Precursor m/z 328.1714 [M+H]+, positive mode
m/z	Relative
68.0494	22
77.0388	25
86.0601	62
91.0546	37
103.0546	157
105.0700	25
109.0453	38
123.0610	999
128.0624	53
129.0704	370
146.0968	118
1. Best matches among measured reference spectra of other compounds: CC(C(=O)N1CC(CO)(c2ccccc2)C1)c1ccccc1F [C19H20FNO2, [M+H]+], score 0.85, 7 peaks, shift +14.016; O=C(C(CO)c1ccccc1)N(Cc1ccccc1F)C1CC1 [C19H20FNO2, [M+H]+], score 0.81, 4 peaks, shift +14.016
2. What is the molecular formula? C20H22FNO2
3. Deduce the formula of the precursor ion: C20H23FNO2+
4. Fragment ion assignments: 129.0704 C10H9+, 123.0610 C8H8F+, 103.0546 C8H7+
5. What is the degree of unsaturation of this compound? 10
6. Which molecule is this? 3-(4-fluorophenyl)-1-(4-hydroxy-2-phenylpyrrolidin-1-yl)butan-1-one
7. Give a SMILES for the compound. CC(CC(=O)N1CC(O)CC1c1ccccc1)c1ccc(F)cc1
8. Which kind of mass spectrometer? Bruker timsTOF Pro 2
9. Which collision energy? 40 eV
10. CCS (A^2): 173.4
